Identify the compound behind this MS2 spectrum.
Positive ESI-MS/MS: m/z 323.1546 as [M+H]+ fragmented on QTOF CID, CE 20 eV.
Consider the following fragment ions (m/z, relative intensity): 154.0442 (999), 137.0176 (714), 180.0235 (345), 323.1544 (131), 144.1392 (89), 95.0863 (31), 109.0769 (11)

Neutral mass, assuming [M+H]+: 323.1546 - 1.0073 = 322.1473 Da.
formula_candidates=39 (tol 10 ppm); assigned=C15H22N4O2S; error=+3.0 ppm; rdbe=7
How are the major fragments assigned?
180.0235 C7H6N3OS+, loss of C8H17NO
154.0442 C6H8N3S+, loss of C9H15NO2
144.1392 C8H18NO+, loss of C7H5N3OS
137.0176 C6H5N2S+, loss of C9H18N2O2
95.0863 C7H11+, loss of C8H12N4O2S
Explained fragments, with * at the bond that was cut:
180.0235 *C(=O)NCc1cn2ccsc2n1
154.0442 *NCc1cn2ccsc2n1
144.1392 *NCC1(CCOC)CCC1
137.0176 *Cc1cn2ccsc2n1
Formula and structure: C15H22N4O2S; COCCC1(CNC(=O)NCc2cn3ccsc3n2)CCC1
